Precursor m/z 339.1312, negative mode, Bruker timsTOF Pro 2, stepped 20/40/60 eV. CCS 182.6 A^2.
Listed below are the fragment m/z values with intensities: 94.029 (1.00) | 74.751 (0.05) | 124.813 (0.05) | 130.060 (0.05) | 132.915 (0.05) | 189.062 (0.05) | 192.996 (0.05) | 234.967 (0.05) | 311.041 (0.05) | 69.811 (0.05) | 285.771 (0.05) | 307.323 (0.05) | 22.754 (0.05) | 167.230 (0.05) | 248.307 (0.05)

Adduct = [M-H]-
Formula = C17H19F3N2O2
Smiles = NC(=O)C1CN(C(=O)C2(Cc3ccccc3)CC2)CC1C(F)(F)F
Name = (3S,4S)-1-(1-benzylcyclopropanecarbonyl)-4-(trifluoromethyl)pyrrolidine-3-carboxamide
